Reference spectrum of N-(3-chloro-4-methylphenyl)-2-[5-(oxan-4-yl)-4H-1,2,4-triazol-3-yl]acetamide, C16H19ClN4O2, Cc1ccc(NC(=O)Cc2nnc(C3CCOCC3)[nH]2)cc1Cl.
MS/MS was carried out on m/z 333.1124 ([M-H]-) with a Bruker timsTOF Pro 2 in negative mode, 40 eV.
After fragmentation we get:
idx         Ion m/z     norm. int.
===================================
1           121.0640    18
2           134.0716    2
3           136.0877    100
4           148.0879    26
5           164.0820    3
6           166.0983    68
7           192.0774    7
